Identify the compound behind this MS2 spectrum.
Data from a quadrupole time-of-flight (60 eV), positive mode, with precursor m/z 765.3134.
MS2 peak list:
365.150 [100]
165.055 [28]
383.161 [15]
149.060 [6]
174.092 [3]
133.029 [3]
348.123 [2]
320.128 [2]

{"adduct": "[2M+H]+", "formula": "C21H22N2O5", "name": "2-methoxy-5-({[1-(4-methylphenyl)-2-oxopyrrolidin-3-yl]formamido}methyl)benzoic acid", "smiles": "COc1ccc(CNC(=O)C2CCN(c3ccc(C)cc3)C2=O)cc1C(=O)O"}
